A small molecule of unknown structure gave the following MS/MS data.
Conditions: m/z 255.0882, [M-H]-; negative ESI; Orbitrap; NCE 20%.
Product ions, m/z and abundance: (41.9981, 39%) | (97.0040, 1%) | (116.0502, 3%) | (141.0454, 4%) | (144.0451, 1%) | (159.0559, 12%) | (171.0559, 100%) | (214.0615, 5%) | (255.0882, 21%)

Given [M-H]-, one obtains M = 255.0882 + 1.0073 = 256.0955 Da.
5 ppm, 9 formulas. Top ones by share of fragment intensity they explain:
C13H20OS2 -0.3 ppm, 0%
C8H13ClN8 +1.2 ppm, 2%
C13H12N4O2 -2.1 ppm, 100%
C8H12F4N4O +2.9 ppm, 24%
C12H16O6 +3.1 ppm, 0%
m/z 141.0454 unexplained by C8H12F4N4O; explained by C13H12N4O2 as C9H5N2-.
C13H12N4O2 accounts for the largest share of fragment intensity and is selected (-2.1 ppm, RDBE 10).
Candidate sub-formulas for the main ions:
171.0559 C10H7N2O-, loss of C3H4N2O
159.0559 C9H7N2O-, loss of C4H4N2O
141.0454 C9H5N2-, loss of C4H6N2O2
116.0502 C8H6N-, loss of C5H5N3O2
41.9981 CNO-, loss of C12H11N3O; cyanate
Spectrum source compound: Cc1noc(CNC(=O)c2cc3ccccc3[nH]2)n1, C13H12N4O2.
Some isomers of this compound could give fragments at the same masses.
